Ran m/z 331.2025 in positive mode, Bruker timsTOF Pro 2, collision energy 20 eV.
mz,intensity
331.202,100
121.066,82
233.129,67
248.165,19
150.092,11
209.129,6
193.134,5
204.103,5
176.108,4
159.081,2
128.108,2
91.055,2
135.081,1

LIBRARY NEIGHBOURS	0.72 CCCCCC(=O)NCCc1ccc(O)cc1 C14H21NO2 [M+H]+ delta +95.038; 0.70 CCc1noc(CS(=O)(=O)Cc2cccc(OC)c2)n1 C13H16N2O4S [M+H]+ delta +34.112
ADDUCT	[M+H]+
FORMULA	C19H26N2O3
FRAGMENTS	248.165 C15H22NO2+; 233.129 C13H17N2O2+; 209.129 C11H17N2O2+; 204.103 C12H14NO2+; 193.134 C11H17N2O+; 176.108 C11H14NO+; 150.092 C9H12NO+; 121.066 C8H9O+
RDBE	8
SMILES	C#CCNC(=O)CN(Cc1cccc(OC)c1)C1CCC(O)CC1
NAME	2-[(4-hydroxycyclohexyl)[(3-methoxyphenyl)methyl]amino]-N-(prop-2-yn-1-yl)acetamide
